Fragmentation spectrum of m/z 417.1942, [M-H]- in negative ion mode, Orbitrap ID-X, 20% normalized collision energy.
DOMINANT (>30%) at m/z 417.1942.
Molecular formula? C21H27FN4O4
